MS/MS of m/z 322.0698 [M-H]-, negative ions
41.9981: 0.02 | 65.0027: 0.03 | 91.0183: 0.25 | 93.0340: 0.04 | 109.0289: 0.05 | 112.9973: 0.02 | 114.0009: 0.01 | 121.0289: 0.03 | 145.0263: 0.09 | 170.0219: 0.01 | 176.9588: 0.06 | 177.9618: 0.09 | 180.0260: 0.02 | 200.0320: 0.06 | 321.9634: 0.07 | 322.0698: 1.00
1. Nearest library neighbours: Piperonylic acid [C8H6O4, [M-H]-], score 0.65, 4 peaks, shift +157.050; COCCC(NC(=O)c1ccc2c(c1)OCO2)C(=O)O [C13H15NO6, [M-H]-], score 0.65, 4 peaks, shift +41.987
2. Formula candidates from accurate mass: C7H14F4N5O3P (+0.1 ppm), C16H12F3NO3 (+0.5 ppm), C13H13F4NO4 (-3.1 ppm), C8H19FNO9P (-3.3 ppm), C13H19ClFNO3S (+3.9 ppm); 39 CHNOPSFCl formulas within 5 ppm
3. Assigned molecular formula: C16H12F3NO3
4. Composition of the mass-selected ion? C16H11F3NO3-
5. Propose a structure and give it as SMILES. O=C(NCc1cccc(C(F)(F)F)c1)c1ccc2c(c1)OCO2
6. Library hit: N-[3-(trifluoromethyl)benzyl]-1,3-benzodioxole-5-carboxamide
7. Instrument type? Orbitrap ID-X
8. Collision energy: NCE 20/45/60 merged
